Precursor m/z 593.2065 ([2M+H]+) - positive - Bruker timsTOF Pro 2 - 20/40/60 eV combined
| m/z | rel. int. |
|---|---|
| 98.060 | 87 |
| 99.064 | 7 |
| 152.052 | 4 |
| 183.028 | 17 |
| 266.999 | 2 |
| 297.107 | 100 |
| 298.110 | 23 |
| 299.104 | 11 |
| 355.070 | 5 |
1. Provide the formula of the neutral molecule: C14H17FN2O2S
2. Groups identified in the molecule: amide; lactam; thioether; benzene ring; aryl fluoride
3. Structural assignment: CSCc1cc(C(=O)NC2CC(=O)N(C)C2)ccc1F
